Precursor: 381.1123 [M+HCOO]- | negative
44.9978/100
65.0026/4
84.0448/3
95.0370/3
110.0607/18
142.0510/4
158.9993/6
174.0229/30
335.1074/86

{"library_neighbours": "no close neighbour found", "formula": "C16H20N2O4S", "smiles": "CN(C)S(=O)(=O)c1ccc(C(=O)NCCCc2ccccc2)o1", "instrument": "Orbitrap ID-X", "collision_energy": "stepped or merged NCE 15/20/60"}
